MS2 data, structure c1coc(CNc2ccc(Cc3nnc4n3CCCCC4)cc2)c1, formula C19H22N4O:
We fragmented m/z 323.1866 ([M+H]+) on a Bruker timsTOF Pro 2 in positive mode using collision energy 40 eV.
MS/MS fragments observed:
81.034: 100 = C5H5O+; 96.057: 4 = C4H6N3+; 97.063: 3; 138.103: 13 = C7H12N3+; 150.103: 31 = C8H12N3+; 186.092: 41 = C12H12NO+; 188.106: 4 = C12H14NO+; 227.129: 2 = C13H15N4+; 241.146: 5 = C14H17N4+; 242.153: 63; 323.187: 18 = C19H23N4O+
